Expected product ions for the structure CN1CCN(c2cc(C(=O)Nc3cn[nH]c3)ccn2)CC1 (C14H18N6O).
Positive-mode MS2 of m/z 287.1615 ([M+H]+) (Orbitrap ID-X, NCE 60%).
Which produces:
Product m/z	Rel. Int.	assignment
58.0650	15	C3H8N+
92.0494	4
94.0650	3
96.0443	4
119.0602	10	C7H7N2+
120.0681	100	C7H8N2+
121.0759	12	C7H9N2+
131.0603	3	C8H7N2+
146.0711	4	C8H8N3+
146.0838	9	C9H10N2+
147.0552	4	C8H7N2O+
149.0709	4	C8H9N2O+
152.0579	20
157.0759	4	C10H9N2+
158.0838	11	C10H10N2+
164.0818	4	C8H10N3O+
174.0663	4	C9H8N3O+
174.1026	8	C10H12N3+
192.0767	7
230.1037	15	C11H12N5O+
